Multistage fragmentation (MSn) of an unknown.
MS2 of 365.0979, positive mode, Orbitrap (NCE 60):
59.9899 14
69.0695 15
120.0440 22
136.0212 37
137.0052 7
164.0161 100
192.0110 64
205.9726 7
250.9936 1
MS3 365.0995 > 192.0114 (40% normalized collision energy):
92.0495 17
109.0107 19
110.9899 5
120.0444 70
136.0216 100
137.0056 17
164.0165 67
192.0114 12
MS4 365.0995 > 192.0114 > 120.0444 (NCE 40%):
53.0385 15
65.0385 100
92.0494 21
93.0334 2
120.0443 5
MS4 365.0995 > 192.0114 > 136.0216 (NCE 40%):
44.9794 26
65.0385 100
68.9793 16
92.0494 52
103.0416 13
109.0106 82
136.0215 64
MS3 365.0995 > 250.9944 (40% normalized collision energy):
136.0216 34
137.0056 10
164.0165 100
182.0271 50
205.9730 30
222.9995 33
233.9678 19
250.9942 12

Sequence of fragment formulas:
C17H21N2O3S2+ -(C8H15NOS)-> C9H6NO2S+ -(C2O2)-> C7H6NS+
C17H21N2O3S2+ -(C7H14O)-> C10H7N2O2S2+
{"adduct": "[M+H]+", "formula": "C17H20N2O3S2", "smiles": "CCOC(=O)c1c(-c2ccco2)csc1NC(=S)NC1CCCC1"}
